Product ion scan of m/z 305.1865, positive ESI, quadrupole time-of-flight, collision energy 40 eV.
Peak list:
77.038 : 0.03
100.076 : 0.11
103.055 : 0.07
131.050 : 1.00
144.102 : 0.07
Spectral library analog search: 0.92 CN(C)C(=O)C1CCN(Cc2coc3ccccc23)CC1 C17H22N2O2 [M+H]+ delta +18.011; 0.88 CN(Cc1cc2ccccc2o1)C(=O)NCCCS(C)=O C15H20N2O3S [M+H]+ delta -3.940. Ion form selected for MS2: [M+H]+. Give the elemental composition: C17H24N2O3. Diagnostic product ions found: 100.076 = methylene-morpholinium, 77.038 = phenyl. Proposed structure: c1cccc2c(CN(C)CC(O)CN3CCOCC3)coc12.
